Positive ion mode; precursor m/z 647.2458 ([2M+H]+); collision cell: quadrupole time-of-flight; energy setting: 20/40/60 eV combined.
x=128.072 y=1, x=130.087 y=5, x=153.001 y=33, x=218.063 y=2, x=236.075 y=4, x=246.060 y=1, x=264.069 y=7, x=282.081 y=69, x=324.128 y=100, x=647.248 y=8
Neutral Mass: 323.1191
Formula: C16H21NO4S
Rdbe: 7
Groups: carboxylic acid; amide; benzene ring; pyrrolidine
Smiles: CC(C)S(=O)c1ccc(C(=O)N2CCC(C)(C(=O)O)C2)cc1
